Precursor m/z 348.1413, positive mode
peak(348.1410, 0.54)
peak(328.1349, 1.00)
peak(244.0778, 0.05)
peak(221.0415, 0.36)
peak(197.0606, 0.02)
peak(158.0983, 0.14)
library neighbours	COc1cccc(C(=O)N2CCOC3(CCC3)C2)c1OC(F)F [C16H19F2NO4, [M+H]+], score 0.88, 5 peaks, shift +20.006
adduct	[M+H]+
candidate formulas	C12H25ClF2N3O2P (-0.2 ppm), C19H19F2NO3 (+2.1 ppm), C17H21F4NS (+2.7 ppm), C12H16F3N7O2 (+6.5 ppm), C14H22FN3O4S (+7.3 ppm); 66 CHNOPSFCl formulas within 10 ppm
formula	C19H19F2NO3
fragments	328.1349 C19H19FNO3+, 221.0415 C12H7F2O2+
smiles	O=C(c1cc2ccccc2cc1OC(F)F)N1CCOC2(CCC2)C1
name	8-[3-(difluoromethoxy)naphthalene-2-carbonyl]-5-oxa-8-azaspiro[3.5]nonane
instrument	Bruker timsTOF Pro 2
collision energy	20 eV
ccs	176.1
